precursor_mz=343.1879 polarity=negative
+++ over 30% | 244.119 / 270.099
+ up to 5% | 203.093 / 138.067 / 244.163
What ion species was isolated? [M-H]-. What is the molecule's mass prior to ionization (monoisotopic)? 344.1961. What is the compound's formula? C17H24N6O2. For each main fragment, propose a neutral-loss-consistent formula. 270.099 C13H12N5O2-; 244.119 C12H14N5O-; 203.093 C10H11N4O-. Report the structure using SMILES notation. Cc1nc(-n2nc(C3CC3)cc2NC(=O)NC(C)(C)C)[nH]c(=O)c1C. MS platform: Orbitrap ID-X. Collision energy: NCE 30%.
